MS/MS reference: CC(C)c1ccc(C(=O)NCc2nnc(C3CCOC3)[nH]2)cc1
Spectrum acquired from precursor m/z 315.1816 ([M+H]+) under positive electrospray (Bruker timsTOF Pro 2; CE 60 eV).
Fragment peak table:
77.040 [8] | 79.055 [5] | 91.055 [100] | 103.055 [9] | 104.063 [15] | 115.055 [6] | 117.071 [13] | 119.086 [18] | 132.058 [7] | 147.081 [32]
Ion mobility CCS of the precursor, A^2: 184.5
